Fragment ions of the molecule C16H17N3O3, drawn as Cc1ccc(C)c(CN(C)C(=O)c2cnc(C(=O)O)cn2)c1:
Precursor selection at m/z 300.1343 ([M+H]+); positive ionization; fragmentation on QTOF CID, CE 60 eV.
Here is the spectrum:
77.038,0.05 (C6H5+)
91.054,0.83 (C7H7+)
93.043,0.05
103.054,0.10 (C8H7+)
104.062,0.23 (C8H8+)
115.054,0.50 (C9H7+)
117.071,0.27 (C9H9+)
119.085,1.00 (C9H11+)
121.066,0.05
128.062,0.05
142.060,0.05
143.073,0.04 (C10H9N+)
168.081,0.05
185.107,0.05
CCS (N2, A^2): 164.6
